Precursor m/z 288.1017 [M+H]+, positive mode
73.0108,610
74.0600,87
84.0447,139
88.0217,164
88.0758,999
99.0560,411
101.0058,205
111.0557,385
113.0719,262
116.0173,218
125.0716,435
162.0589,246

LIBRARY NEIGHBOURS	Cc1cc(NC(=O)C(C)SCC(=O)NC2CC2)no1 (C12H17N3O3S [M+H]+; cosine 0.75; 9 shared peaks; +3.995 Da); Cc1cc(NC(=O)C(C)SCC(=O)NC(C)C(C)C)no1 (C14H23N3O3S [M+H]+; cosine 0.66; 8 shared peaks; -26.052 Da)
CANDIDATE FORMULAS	C11H17N3O4S (+1.6 ppm), C13H18ClNO4 (+6.9 ppm), C9H20ClFN3O2P (-7.5 ppm), C11H20ClF2NOS (+7.7 ppm), C11H14FN3O5 (+9.3 ppm); 39 CHNOPSFCl formulas within 10 ppm
FORMULA	C11H17N3O4S
FRAGMENTS	162.0589 C6H12NO2S+; 125.0716 C6H9N2O+; 116.0173 C4H6NOS+; 113.0719 C5H9N2O+; 111.0557 C5H7N2O+; 101.0058 C4H5OS+; 99.0560 C4H7N2O+; 73.0108 C3H5S+
GROUPS	amide; thioether
SMILES	O=C(Nc1cc(C)on1)C(C)SCC(=O)N(C)OC
INSTRUMENT	Bruker timsTOF Pro 2
COLLISION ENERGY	40 eV
CCS	161.1
